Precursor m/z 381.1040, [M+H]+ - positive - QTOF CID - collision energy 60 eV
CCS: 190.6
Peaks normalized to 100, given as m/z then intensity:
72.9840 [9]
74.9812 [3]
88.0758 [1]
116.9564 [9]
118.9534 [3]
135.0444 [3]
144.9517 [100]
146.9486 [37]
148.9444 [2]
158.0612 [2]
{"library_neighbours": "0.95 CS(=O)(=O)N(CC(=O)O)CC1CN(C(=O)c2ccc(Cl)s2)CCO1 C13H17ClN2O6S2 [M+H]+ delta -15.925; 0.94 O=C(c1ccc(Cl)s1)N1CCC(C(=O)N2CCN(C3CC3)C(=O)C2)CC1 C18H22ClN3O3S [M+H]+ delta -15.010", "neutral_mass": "380.0961", "formula": "C18H21ClN2O3S", "smiles": "C1CN(C(CNC(=O)c2ccc(Cl)s2)c2ccc(OC)cc2)CCO1"}
